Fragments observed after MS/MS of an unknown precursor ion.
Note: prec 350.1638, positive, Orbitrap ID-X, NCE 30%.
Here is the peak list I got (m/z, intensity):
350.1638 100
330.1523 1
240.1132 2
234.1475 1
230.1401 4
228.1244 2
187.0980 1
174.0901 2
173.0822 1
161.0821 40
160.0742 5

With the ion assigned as [M+H]+, the free molecule has mass 350.1638 - 1.0073 = 349.1565.
formula_candidates=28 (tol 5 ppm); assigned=C16H23N5O2S; error=-2.1 ppm; rdbe=8
My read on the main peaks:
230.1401 C12H16N5+, loss of C4H8O2S
161.0821 C8H9N4+, loss of C8H15NO2S
160.0742 C8H8N4+, loss of C8H16NO2S
Fragment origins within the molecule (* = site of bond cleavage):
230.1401 *N1CCN(c2ccc(-n3cccc3)nn2)CC1
161.0821 *c1ccc(N2CCN(*)CC2)nn1
Compound: CCCCS(=O)(=O)N1CCN(c2ccc(-n3cccc3)nn2)CC1; Formula: C16H23N5O2S
